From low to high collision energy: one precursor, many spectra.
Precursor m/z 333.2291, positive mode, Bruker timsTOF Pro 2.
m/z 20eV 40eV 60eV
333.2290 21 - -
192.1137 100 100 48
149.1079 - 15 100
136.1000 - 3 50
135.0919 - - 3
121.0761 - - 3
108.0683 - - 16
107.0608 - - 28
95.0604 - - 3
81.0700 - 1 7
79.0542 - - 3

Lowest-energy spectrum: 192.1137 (C10H14N3O+) on top. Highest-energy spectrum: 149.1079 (C9H13N2+) on top.
{"adduct": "[M+H]+", "fragments": "192.1137 C10H14N3O+, 149.1079 C9H13N2+, 136.1000 C8H12N2+, 108.0683 C6H8N2+, 107.0608 C6H7N2+", "formula": "C18H28N4O2", "smiles": "O=C(NCCc1cn2c(n1)CCCC2)N1CCOC2(CCCC2)C1"}
